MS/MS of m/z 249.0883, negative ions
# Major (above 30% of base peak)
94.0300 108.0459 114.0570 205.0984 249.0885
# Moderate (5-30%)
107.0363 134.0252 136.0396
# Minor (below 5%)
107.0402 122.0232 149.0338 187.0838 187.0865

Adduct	[M-H]-
Candidate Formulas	C12H14N2O4 (+0.9 ppm), C7H15ClN6O2 (+4.3 ppm), C10H19O5P (-5.7 ppm), C10H19FN2S2 (-7.2 ppm), C11H17F2O2P (+8.6 ppm); 15 CHNOPSFCl formulas within 10 ppm
Formula	C12H14N2O4
Fragments	205.0984 C11H13N2O2-, 134.0252 C7H4NO2-, 114.0570 C5H8NO2-, 108.0459 C6H6NO-, 94.0300 C5H4NO-
Smiles	c1ccc(=O)n(CC(=O)N2CCCC2C(=O)O)c1
Instrument	Bruker timsTOF Pro 2
Collision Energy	20 eV
Ccs	157.3
